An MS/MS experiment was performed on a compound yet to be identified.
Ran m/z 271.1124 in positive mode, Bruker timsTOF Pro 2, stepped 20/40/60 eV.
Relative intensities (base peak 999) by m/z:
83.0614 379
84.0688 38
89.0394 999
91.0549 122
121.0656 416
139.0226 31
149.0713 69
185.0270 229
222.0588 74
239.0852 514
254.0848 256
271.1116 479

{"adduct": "[M+H]+", "formula": "C12H18N2O3S", "smiles": "COCc1cccc(S(=O)(=O)N2CCC(N)C2)c1"}
